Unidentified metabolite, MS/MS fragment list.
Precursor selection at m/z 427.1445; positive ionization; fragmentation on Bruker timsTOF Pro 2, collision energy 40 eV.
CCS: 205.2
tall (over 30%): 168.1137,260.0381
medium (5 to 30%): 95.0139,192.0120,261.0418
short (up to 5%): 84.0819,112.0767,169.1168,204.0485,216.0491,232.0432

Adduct [M+H]+ -> M = 427.1445 - 1.0073 = 426.1372 Da
formula_candidates=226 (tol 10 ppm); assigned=C21H22N4O4S; error=+2.5 ppm; rdbe=13
So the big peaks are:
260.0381 C13H10NO3S+, loss of C8H13N3O
192.0120 C9H6NO2S+, loss of C12H17N3O2
168.1137 C8H14N3O+, loss of C13H9NO3S
112.0767 C6H10NO+, loss of C15H13N3O3S
95.0139 C5H3O2+, loss of C16H20N4O2S
Structure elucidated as Cc1noc(C2CCN(C(=O)c3c(NC(=O)c4ccco4)sc4c3CCC4)CC2)n1; its formula is C21H22N4O4S.
